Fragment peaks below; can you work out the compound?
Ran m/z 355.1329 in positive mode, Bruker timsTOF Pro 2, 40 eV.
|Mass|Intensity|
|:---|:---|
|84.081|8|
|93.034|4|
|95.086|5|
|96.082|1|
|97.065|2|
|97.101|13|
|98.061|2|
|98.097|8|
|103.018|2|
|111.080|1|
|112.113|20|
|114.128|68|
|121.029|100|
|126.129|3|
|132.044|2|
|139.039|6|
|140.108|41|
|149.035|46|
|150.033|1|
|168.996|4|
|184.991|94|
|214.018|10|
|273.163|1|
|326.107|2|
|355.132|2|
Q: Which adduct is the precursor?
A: [M+H]+
Q: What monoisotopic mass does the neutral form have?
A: 354.1249
Q: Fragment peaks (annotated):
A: 214.018 C8H8NO4S+; 184.991 C7H5O4S+; 140.108 C8H14NO+; 121.029 C7H5O2+; 114.128 C7H16N+; 112.113 C7H14N+; 97.101 C7H13+; 84.081 C5H10N+
Q: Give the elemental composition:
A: C16H22N2O5S
Q: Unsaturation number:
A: 7
Q: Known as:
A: 4-{[2-(3-methylazepan-1-yl)-2-oxoethyl]sulfamoyl}benzoic acid
Q: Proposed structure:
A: CC1CCCCN(C(=O)CNS(=O)(=O)c2ccc(C(=O)O)cc2)C1
